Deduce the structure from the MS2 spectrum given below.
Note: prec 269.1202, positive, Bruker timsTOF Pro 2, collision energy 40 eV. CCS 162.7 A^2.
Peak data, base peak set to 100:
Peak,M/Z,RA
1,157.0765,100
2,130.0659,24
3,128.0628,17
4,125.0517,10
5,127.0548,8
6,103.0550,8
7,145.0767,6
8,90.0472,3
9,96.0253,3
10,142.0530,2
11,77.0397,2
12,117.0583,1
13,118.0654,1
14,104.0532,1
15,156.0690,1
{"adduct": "[M+H]+", "formula": "C15H13FN4", "smiles": "Fc1ccc(NCc2ccc(-n3cccn3)cc2)nc1"}
